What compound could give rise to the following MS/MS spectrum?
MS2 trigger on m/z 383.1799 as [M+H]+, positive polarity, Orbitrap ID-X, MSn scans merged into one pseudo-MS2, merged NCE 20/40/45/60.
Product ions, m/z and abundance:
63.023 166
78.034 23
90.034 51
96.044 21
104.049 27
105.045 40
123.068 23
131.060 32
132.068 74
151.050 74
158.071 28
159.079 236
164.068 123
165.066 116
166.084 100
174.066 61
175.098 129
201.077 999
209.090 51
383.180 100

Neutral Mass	382.1729
Precursor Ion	C17H22F3N6O+
Fragments	63.023 C5H3+
Formula	C17H21F3N6O
Rdbe	9
Groups	tertiary amine; urea; pyridine; pyrrolidine; imidazole; trifluoromethyl
Smiles	O=C(NCc1ccnc(-n2ccnc2)c1)NCC1CCN(CC(F)(F)F)C1
